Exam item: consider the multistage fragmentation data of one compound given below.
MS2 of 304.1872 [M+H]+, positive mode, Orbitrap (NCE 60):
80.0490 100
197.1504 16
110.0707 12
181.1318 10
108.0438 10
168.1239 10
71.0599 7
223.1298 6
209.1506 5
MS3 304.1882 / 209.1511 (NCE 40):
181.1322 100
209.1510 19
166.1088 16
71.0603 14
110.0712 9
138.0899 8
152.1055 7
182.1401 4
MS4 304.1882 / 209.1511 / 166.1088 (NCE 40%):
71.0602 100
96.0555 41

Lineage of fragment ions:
C14H22N7O+, minus C5H5NO gives C9H17N6+, minus C2H5N gives C7H12N5+
FORMULA	C14H21N7O
SMILES	CN(C)c1nc(CNC(=O)Cn2cccc2)nc(N(C)C)n1
